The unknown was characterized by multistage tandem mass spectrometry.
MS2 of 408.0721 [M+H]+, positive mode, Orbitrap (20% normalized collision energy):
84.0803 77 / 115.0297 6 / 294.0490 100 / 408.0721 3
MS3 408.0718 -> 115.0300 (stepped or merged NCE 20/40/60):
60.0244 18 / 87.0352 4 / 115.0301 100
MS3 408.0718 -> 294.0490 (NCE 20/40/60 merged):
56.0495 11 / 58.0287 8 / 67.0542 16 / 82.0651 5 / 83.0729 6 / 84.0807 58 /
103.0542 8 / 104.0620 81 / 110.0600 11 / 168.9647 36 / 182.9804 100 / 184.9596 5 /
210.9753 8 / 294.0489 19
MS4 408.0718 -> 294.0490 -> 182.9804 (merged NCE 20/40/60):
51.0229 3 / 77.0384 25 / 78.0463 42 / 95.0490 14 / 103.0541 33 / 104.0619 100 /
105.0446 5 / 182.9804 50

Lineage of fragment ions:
C18H20BrFN3O2+ -(C14H16BrNO)-> C4H4FN2O+
C18H20BrFN3O2+ -(C4H3FN2O)-> C14H17BrNO+ -(C6H9NO)-> C8H8Br+
FORMULA: C18H19BrFN3O2
SMILES: O=C(CCc1ccccc1Br)N1CCC(Oc2ncc(F)cn2)CC1
